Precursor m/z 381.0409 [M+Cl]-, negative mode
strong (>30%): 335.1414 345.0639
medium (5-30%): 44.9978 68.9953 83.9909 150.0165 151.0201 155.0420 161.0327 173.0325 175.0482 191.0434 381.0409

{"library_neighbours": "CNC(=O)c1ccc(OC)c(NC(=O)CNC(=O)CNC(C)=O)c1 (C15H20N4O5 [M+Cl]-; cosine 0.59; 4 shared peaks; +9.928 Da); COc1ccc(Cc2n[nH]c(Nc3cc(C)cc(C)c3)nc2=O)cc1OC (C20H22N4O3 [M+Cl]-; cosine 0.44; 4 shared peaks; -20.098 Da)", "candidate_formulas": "C14H17F2N2O2PS (-0.4 ppm), C13H13F3N4O2S (+1.1 ppm), C12H20F2O5S2 (-1.5 ppm), C8H17ClFN6O4P (-1.9 ppm); 54 CHNOPSFCl formulas within 5 ppm", "formula": "C13H13F3N4O2S", "neutral_losses": "ClH (hydrogen chloride) to 345.0639", "smiles": "O=C(Cn1nc(C(F)(F)F)c2c1CCOC2)NCc1nccs1", "instrument": "Orbitrap ID-X", "collision_energy": "stepped or merged NCE 15/20/60"}
